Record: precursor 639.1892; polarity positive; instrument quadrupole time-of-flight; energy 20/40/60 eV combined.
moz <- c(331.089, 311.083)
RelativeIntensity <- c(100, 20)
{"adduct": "[2M+Na]+", "formula": "C15H17FN2O2S", "rdbe": "8"}
